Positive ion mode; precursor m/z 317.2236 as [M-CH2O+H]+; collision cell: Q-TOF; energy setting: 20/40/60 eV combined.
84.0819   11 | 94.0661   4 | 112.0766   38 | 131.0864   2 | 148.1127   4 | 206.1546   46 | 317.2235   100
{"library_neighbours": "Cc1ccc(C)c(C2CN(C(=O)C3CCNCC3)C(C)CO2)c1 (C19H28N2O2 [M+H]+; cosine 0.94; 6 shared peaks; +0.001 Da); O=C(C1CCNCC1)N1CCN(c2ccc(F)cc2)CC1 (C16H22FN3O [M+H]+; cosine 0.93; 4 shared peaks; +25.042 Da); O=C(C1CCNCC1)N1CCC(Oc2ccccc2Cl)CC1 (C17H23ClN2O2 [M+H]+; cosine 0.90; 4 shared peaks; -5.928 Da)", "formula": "C20H30N2O3", "precursor_ion": "C19H29N2O2+", "rdbe": "7", "groups": "amide, tertiary amine, benzene ring, piperidine", "smiles": "Cc1cccc(C)c1OCCN1CCC(C2OCCC2C(N)=O)CC1"}
